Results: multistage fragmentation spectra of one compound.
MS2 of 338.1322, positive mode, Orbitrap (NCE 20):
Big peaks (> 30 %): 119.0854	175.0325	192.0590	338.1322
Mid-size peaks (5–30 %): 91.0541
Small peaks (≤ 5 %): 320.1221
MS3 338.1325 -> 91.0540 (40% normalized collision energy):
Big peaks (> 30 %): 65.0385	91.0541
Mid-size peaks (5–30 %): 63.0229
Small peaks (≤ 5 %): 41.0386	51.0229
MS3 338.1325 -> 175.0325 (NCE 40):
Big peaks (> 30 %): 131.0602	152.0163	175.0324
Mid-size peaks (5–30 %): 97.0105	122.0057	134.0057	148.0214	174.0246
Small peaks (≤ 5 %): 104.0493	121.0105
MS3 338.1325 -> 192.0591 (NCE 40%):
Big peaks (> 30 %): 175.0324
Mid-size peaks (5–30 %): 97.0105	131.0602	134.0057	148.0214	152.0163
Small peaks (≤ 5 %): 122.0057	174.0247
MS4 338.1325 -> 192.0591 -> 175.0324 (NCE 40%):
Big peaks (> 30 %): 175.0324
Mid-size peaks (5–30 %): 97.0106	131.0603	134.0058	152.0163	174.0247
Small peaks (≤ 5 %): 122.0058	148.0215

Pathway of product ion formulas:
C19H20N3OS+ -(C12H13N3OS)-> C7H7+
C19H20N3OS+ -(C10H13NO)-> C9H7N2S+
C19H20N3OS+ -(C10H10O)-> C9H10N3S+ -(H3N)-> C9H7N2S+
adduct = [M+H]+
formula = C19H19N3OS
smiles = CCC(C(=O)NCc1nccnc1-c1cccs1)c1ccccc1
